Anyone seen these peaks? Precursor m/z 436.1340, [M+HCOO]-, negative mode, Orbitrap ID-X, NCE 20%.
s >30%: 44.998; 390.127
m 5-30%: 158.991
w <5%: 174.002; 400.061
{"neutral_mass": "391.1366", "candidate_formulas": "C12H26ClN3O9 (+0.1 ppm), C19H22FN3O3S (-2.0 ppm), C13H27ClFN3O5S (+3.6 ppm); 63 CHNOPSFCl formulas within 5 ppm", "formula": "C19H22FN3O3S", "precursor_ion": "C20H23FN3O5S-", "smiles": "O=C(CC1CCCCN1S(=O)(=O)c1ccc(F)cc1)NCc1cccnc1"}
